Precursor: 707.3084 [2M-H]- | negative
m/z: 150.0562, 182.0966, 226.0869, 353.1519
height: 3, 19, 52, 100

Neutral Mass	354.1580
Formula	C20H22N2O4
Fragments	353.1519 C20H21N2O4-; 182.0966 C13H12N-
Smiles	N1(C(=O)c2ccccc2N(C)c2ccccc2)CCOC(CC(=O)O)C1
Name	2-(4-{2-[methyl(phenyl)amino]benzoyl}morpholin-2-yl)acetic acid
Instrument	Bruker timsTOF Pro 2
Collision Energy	20/40/60 eV combined
Ccs	257.8
